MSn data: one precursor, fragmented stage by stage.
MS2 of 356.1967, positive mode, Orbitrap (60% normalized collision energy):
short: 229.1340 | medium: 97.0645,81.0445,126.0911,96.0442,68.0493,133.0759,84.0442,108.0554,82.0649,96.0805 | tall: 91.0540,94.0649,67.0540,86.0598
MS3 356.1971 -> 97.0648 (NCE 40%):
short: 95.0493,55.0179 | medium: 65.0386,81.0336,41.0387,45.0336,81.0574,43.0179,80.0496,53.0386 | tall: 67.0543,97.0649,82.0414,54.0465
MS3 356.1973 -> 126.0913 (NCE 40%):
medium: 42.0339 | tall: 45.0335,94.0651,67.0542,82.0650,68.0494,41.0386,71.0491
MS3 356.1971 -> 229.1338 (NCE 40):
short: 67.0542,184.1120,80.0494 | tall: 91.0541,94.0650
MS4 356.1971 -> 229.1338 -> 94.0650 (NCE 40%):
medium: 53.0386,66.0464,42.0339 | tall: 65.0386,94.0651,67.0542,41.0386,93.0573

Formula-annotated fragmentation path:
C20H26N3O3+ -(C14H17N3O2)-> C6H9O+
C20H26N3O3+ -(C13H14N2O2)-> C7H12NO+
C20H26N3O3+ -(C6H9NO2)-> C14H17N2O+ -(C8H9NO)-> C6H8N+
Question: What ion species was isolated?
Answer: [M+H]+
Question: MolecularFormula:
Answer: C20H25N3O3
Question: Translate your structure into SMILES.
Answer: COC1CC(COc2cccnc2)N(CC(=O)NCc2ccccc2)C1
